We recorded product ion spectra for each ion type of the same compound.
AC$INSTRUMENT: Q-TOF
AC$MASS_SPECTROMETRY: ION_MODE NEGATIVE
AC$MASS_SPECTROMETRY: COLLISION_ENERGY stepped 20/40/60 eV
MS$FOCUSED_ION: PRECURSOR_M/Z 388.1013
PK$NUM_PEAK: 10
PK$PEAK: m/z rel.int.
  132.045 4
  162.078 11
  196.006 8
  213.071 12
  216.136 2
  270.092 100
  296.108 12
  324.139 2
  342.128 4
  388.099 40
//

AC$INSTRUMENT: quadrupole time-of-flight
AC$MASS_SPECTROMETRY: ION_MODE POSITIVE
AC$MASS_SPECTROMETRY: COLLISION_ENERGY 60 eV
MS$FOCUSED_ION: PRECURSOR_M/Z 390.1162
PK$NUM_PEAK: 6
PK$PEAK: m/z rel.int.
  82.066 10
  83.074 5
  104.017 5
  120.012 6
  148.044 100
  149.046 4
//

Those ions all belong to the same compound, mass 389.1086 from 388.1013 as [M-H]-; 389.1089 from 390.1162 as [M+H]+.
formula: C15H23N3O5S2
fragments: from the [M-H]- precursor, 296.108 C13H18N3O3S-; 270.092 C11H16N3O3S-; 213.071 C9H13N2O2S-; 196.006 C8H6NO3S-; 132.045 C8H6NO-
smiles: Cc1ccc(NC(=O)CN2CCS(=O)(=O)CC2)cc1S(=O)(=O)N(C)C
